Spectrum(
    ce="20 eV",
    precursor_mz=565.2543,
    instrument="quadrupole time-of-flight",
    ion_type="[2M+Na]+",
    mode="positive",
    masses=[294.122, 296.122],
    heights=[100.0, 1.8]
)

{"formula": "C15H17N3O2", "fragments": "294.122 C15H17N3NaO2+"}
